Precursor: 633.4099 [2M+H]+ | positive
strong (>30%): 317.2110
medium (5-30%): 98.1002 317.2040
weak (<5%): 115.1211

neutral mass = 316.2012
formula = C16H24N6O
smiles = c12ccc(NC(=O)N3CCCCC3CN)cn1c(C(C)C)nn2
instrument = Bruker timsTOF Pro 2
collision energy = 20 eV
ccs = 289.6
